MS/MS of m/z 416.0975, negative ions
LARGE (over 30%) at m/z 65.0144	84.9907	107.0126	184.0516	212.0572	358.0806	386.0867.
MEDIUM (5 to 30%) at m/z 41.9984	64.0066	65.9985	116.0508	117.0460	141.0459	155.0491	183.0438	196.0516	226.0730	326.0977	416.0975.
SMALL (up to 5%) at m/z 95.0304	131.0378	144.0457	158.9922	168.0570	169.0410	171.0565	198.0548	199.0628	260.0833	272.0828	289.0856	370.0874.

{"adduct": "[M-H]-", "formula": "C19H14F3N5O3", "groups": "alcohol; benzene ring; pyrimidine; trifluoromethyl", "smiles": "c1(C(O)Cn2cnc3c(nnn3-c3ccccc3)c2=O)ccc(OC(F)(F)F)cc1", "instrument": "Orbitrap ID-X, MSn scans merged into one pseudo-MS2", "collision_energy": "merged NCE 15/20/40/60"}
